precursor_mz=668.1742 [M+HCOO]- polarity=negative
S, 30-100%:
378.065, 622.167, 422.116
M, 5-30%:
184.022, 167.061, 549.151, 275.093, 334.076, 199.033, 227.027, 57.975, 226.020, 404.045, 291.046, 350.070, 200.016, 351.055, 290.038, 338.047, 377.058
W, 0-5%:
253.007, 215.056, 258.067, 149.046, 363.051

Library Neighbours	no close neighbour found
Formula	C29H27F2N7O5S
Fragments	622.167 C29H26F2N7O5S-
Class	N-phenylureas
Smiles	CONC(=O)Nc1ccc(-c2sc3c(c2CN(C)C)c(=O)n(-c2ccc(OC)nn2)c(=O)n3Cc2c(F)cccc2F)cc1
Name	Relugolix
Instrument	Orbitrap ID-X
Collision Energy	merged NCE 15/20/60
